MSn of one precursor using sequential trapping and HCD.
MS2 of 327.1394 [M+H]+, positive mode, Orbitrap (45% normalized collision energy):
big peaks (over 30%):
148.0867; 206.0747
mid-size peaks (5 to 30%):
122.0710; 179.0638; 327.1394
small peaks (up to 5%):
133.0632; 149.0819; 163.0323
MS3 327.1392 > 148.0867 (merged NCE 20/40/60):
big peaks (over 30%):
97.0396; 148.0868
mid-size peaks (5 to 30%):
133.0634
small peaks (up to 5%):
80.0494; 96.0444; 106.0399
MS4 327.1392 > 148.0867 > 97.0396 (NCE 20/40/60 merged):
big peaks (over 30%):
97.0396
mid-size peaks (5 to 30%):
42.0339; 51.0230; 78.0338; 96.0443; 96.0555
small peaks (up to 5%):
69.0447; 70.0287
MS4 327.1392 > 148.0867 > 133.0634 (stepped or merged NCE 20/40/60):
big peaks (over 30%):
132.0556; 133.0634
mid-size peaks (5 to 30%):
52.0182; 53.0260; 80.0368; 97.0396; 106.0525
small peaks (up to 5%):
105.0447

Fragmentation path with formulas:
C16H19N6S+ -(C8H9N3S)-> C8H10N3+ -(CH3)-> C7H7N3+
- Give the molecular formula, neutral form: C16H18N6S
- Structural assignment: CCc1nc(N2CCN(c3ncccn3)CC2)c2ccsc2n1
